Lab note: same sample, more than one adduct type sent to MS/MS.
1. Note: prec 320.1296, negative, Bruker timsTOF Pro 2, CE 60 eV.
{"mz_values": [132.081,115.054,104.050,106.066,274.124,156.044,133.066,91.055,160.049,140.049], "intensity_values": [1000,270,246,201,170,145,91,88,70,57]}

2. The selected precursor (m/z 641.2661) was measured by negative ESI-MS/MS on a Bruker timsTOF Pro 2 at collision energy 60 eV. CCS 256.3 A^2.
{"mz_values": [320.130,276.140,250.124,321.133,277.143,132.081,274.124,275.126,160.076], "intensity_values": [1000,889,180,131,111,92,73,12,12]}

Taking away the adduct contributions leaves 321.1369 from 320.1296 as [M-H]-; 321.1367 from 641.2661 as [2M-H]-.
formula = C20H19NO3
fragments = from the [M-H]- precursor, 274.124 C19H16NO-; 132.081 C9H10N-; 115.054 C9H7-; 106.066 C7H8N-; 104.050 C7H6N-
smiles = O=C(Nc1ccc(C2CC2C(=O)O)cc1)c1ccc2c(c1)CCC2
